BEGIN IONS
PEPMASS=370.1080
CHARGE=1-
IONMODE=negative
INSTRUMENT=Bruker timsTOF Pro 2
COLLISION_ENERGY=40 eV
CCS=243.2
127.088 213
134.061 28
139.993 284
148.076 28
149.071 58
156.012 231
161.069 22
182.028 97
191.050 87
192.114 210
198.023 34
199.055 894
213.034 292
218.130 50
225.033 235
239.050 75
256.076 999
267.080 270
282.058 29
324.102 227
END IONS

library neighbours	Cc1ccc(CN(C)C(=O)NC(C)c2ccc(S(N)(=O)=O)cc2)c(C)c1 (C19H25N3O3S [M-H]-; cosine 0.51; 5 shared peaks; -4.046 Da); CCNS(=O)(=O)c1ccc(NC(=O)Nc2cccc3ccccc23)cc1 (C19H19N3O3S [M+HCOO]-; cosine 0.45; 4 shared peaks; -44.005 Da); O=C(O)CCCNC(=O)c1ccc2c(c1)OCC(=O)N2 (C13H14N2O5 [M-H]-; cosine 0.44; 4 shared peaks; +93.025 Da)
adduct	[M+HCOO]-
candidate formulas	C14H19N3O4S (+0.5 ppm), C17H18F3NS (-4.3 ppm), C12H16FN7OS (-7.1 ppm), C8H19ClF3N5O3 (-9.4 ppm), C10H20F4NO4P (+9.8 ppm); 57 CHNOPSFCl formulas within 10 ppm
formula	C14H19N3O4S
precursor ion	C15H20N3O6S-
fragments	324.102 C14H18N3O4S-; 267.080 C12H15N2O3S-; 256.076 C10H14N3O3S-; 225.033 C9H9N2O3S-; 213.034 C8H9N2O3S-; 199.055 C8H11N2O2S-; 156.012 C6H6NO2S-; 127.088 C6H11N2O-
groups	amide; lactam; sulfonamide; benzene ring
smiles	CC1CC(=O)NCCN1S(=O)(=O)c1ccc(C(=O)NC)cc1
